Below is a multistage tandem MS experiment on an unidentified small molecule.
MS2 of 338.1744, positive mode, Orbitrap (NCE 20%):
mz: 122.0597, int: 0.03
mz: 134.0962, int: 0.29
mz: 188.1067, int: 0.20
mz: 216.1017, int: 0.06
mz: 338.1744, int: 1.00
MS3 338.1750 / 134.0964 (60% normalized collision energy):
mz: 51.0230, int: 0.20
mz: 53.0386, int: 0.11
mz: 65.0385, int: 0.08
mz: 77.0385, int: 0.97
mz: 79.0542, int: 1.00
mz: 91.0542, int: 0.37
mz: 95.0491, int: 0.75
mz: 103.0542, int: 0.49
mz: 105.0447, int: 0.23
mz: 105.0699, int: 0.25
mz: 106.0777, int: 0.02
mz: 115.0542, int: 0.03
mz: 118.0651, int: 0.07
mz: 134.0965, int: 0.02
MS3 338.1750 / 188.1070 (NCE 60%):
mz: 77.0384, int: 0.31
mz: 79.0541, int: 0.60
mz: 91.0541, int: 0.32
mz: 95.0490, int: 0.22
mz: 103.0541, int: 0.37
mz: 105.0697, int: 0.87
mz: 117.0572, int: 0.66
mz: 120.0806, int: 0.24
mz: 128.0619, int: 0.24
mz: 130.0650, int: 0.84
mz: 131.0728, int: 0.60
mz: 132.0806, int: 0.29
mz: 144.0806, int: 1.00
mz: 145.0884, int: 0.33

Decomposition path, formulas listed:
C21H24NO3+, minus C12H12O3 gives C9H12N+
C21H24NO3+, minus C9H10O2 gives C12H14NO+
- What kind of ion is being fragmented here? [M+H]+
- What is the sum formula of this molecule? C21H23NO3
- What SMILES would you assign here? Cc1ccc(N2CC(C(=O)Oc3cc(C)ccc3C)CC2=O)c(C)c1
